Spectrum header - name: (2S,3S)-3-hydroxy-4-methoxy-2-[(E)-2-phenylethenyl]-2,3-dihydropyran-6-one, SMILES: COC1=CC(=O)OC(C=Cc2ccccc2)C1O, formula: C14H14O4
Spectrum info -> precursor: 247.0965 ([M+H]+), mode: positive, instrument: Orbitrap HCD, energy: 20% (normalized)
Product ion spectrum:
113.023 11 C5H5O3+
159.117 21 C12H15+
169.065 31 C12H9O+
183.081 10 C13H11O+
197.060 65 C13H9O2+
201.091 22 C13H13O2+
211.076 59 C14H11O2+
229.086 100 C14H13O3+
